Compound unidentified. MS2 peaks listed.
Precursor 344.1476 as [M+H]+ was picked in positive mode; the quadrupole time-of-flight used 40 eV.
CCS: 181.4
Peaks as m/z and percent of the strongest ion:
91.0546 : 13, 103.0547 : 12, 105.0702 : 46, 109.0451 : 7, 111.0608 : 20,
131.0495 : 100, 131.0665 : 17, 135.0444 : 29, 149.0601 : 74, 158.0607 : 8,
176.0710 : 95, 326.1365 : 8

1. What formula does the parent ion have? C17H21F3NO3+
2. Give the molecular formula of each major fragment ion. 176.0710 C10H10NO2+; 149.0601 C9H9O2+; 135.0444 C8H7O2+; 131.0495 C9H7O+; 105.0702 C8H9+
3. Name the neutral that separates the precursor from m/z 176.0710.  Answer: C7H11F3O
4. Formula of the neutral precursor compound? C17H20F3NO3
5. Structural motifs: carboxylic acid, amide, benzene ring, trifluoromethyl
6. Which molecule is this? 4-(2-{[3-(trifluoromethyl)cyclohexyl]carbamoyl}ethyl)benzoic acid
7. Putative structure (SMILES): O=C(CCc1ccc(C(=O)O)cc1)NC1CCCC(C(F)(F)F)C1
